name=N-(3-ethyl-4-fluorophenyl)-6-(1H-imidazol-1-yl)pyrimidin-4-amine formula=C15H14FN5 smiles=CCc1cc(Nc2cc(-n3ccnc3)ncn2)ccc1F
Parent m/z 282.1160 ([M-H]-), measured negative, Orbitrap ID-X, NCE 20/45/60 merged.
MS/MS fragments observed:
mzs: [67.0296, 91.0296, 118.0406, 148.0436, 163.0670, 266.0840, 267.0919, 282.1159]
intensities: [0.05, 0.07, 0.05, 0.04, 0.16, 0.04, 0.10, 1.00]
ann: ["C3H3N2-", null, null, null, null, "C14H9FN5-", "C14H10FN5-", "C15H13FN5-"]
